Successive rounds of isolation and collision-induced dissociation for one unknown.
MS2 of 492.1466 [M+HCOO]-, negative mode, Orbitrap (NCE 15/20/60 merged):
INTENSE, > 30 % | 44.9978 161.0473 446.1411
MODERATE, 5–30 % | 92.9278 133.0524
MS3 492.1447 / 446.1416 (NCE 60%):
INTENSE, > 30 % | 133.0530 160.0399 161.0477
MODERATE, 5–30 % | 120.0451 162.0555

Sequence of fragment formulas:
C24H28Cl2N3O4-, minus CH2O2 gives C23H26Cl2N3O2-
{"formula": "C23H27Cl2N3O2", "name": "Aripiprazole", "smiles": "O=C1CCc2ccc(OCCCCN3CCN(c4cccc(Cl)c4Cl)CC3)cc2N1"}
